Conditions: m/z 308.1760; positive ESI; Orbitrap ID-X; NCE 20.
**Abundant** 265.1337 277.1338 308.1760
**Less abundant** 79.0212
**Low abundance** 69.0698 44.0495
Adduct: [M+H]+
Neutral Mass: 307.1685
Formula: C19H21N3O
Precursor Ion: C19H22N3O+
Neutral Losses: CH5N (methylamine) to 277.1338
Smiles: CN1CCC(=C2c3ccccc3CCn3c(C=O)cnc32)CC1
Name: Alcaftadine
